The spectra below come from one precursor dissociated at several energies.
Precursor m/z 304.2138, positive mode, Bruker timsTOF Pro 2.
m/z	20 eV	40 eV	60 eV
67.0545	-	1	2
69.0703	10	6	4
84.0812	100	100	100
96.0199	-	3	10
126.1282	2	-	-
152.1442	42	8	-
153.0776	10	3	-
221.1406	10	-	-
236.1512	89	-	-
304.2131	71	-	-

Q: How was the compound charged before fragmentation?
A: [M+H]+
Q: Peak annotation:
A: 236.1512 C11H18N5O+, 221.1406 C11H17N4O+, 96.0199 C3H2N3O+, 84.0812 C5H10N+
Q: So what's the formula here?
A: C16H25N5O
Q: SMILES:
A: CC(C1CC1)N(C(=O)c1ncn(C2CCCNC2)n1)C1CC1
